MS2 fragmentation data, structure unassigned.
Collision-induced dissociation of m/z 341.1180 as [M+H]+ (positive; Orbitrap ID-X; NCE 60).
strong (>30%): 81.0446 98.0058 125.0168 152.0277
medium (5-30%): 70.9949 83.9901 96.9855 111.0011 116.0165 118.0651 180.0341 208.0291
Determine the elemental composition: C16H16N6OS. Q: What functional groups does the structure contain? amide; thioether; benzene ring; pyrimidine. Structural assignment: Cn1nnc2c(SCC(=O)N3CCCc4ccccc43)ncnc21.
